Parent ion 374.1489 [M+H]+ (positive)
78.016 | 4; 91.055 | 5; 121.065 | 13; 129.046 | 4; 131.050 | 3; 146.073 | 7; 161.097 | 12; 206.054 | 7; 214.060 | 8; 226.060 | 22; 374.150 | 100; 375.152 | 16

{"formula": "C20H18F3N3O", "fragments": "226.060 C10H7F3N3+, 161.097 C11H13O+, 121.065 C8H9O+", "diagnostic_ions": "121.065 = methoxybenzyl", "smiles": "C(F)(F)(F)c1nc(N2CC(Cc3ccc(OC)cc3)C2)c2ccccc2n1", "instrument": "Bruker timsTOF Pro 2", "collision_energy": "20/40/60 eV combined"}
